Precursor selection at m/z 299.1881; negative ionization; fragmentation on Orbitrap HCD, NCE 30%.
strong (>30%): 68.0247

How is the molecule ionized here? [M-H]-. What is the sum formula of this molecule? C17H24N4O. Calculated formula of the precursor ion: C17H23N4O-. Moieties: amide, benzene ring. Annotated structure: CCCc1ccc(C(=O)NC(Cn2ccnn2)C(C)C)cc1.
